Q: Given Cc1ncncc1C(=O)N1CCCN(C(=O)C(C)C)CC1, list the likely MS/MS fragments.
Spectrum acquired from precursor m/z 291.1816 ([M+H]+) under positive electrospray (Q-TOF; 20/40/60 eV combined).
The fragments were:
93.045 <5>
99.092 <2>
121.041 <28>
177.103 <3>
178.099 <14>
221.141 <100>
291.182 <38>
CCS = 167.4
